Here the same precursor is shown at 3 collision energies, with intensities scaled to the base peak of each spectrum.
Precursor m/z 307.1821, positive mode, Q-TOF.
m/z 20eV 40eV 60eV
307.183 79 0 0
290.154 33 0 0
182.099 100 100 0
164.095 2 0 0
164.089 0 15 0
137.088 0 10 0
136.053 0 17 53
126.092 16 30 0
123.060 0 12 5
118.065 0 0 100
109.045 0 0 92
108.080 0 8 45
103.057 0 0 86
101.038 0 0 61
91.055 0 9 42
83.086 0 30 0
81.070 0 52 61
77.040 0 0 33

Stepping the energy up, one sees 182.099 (C10H13FNO+) lose its lead to 118.065 (C8H8N+).
{"adduct": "[M+H]+", "formula": "C17H23FN2O2", "smiles": "NC1CCCC(C(=O)N2CCOC(c3cccc(F)c3)C2)C1"}
